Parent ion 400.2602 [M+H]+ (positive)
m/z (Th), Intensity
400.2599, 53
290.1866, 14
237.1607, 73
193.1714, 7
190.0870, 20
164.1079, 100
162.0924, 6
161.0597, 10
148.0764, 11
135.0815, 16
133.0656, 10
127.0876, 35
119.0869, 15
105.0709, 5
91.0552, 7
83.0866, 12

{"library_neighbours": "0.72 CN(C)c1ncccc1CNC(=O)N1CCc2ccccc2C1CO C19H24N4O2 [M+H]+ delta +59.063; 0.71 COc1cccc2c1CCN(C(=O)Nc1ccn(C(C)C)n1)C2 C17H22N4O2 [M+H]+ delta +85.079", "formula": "C23H33N3O3", "fragments": "237.1607 C13H21N2O2+; 164.1079 C10H14NO+; 127.0876 C6H11N2O+", "smiles": "CC1=C(c2ccco2)CN(C(=O)NC2CCN(C(=O)C3CCCCC3)CC2)CC1", "name": "N-(1-cyclohexanecarbonylpiperidin-4-yl)-5-(furan-2-yl)-4-methyl-1,2,3,6-tetrahydropyridine-1-carboxamide", "instrument": "Bruker timsTOF Pro 2", "collision_energy": "stepped 20/40/60 eV", "ccs": "201.7"}
